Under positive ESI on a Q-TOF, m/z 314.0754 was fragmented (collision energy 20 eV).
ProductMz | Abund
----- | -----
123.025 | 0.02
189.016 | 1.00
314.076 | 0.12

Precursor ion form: [M+H]+
Candidate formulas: C9H20N3O3PS2 (-0.8 ppm), C9H16ClN3O7 (+1.4 ppm), C13H10F3N3O3 (+2.2 ppm), C10H17ClFN3O3S (+5.8 ppm), C6H15F4N5OS2 (+8.7 ppm); 63 CHNOPSFCl formulas within 10 ppm
Formula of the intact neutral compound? C13H10F3N3O3
Q: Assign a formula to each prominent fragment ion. 189.016 C8H4F3O2+
Top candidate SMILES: Cn1ccnc(NC(=O)c2ccccc2OC(F)(F)F)c1=O
